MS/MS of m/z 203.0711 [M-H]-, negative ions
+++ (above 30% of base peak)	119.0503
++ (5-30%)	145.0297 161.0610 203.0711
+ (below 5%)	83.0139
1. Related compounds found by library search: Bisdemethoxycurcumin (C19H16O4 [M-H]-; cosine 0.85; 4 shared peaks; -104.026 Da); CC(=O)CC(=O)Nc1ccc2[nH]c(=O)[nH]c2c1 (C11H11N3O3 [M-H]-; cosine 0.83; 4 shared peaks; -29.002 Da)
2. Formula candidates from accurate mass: C10H14F2S (-0.3 ppm), C12H12O3 (-1.3 ppm), C6H13N4O2P (+3.7 ppm); 5 CHNOPSFCl formulas within 5 ppm
3. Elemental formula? C12H12O3
4. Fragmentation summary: 161.0610 C10H9O2-; 119.0503 C8H7O-; 83.0139 C4H3O2-
5. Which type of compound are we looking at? Benzene and substituted derivatives / Styrenes
6. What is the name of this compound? (3Z,5E)-4-hydroxy-6-(4-hydroxyphenyl)hexa-3,5-dien-2-one
7. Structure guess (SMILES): CC(=O)C=C(O)C=Cc1ccc(O)cc1
8. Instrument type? Orbitrap ID-X
9. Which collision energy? 20% (normalized)
